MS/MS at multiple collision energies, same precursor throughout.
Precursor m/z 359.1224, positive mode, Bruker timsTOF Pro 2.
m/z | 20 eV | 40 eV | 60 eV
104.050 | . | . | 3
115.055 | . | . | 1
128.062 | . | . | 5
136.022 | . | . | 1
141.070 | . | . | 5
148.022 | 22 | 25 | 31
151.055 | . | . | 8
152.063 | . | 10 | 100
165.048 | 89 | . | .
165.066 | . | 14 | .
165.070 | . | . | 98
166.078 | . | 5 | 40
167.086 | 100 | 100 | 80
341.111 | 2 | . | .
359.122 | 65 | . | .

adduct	[M+H]+
fragments	167.086 C13H11+, 166.078 C13H10+, 165.070 C13H9+, 165.048 C8H9N2S+, 148.022 C8H6NS+
formula	C22H18N2OS
smiles	C(NC(=O)C(c1ccccc1)c1ccccc1)c1nc2ccccc2s1
name	N-[(1,3-benzothiazol-2-yl)methyl]-2,2-diphenylacetamide
